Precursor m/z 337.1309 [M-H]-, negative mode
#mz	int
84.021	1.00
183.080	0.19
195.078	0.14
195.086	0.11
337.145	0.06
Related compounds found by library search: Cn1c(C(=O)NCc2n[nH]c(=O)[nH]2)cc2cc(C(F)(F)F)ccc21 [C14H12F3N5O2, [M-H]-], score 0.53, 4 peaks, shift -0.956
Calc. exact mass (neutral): 338.1379
Give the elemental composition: C18H18N4O3
IHD? 12
Present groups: amide; methoxy; benzene ring
In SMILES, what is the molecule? COc1ccccc1-c1ccc(C(C)NC(=O)c2nc(=O)[nH][nH]2)cc1
Compound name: N-(1-{2'-methoxy-[1,1'-biphenyl]-4-yl}ethyl)-5-oxo-2,5-dihydro-1H-1,2,4-triazole-3-carboxamide
MS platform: Bruker timsTOF Pro 2
Collision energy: 40 eV
CCS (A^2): 196.3
